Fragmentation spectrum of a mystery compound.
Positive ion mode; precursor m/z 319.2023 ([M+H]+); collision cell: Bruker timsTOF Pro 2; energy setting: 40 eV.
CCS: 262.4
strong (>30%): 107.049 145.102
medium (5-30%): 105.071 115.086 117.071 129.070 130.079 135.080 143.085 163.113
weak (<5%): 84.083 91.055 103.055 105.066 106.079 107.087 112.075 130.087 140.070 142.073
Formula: C18H26N2O3
Smiles: Cc1ccccc1C1CC(NC(=O)C(CO)NC(=O)C(C)C)C1
Name: (2S)-3-hydroxy-2-(2-methylpropanamido)-N-[(1r,3r)-3-(2-methylphenyl)cyclobutyl]propanamide
